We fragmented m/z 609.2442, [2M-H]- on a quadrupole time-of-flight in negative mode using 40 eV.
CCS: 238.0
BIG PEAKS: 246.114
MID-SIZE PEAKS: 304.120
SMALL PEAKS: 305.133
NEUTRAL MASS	305.1263
FORMULA	C16H19NO5
PRECURSOR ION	C32H37N2O10-
FRAGMENTS	304.120 C16H18NO5-, 246.114 C14H16NO3-
SMILES	O=C(O)COc1ccc(C(=O)N2CCOCC3(CC3)C2)cc1
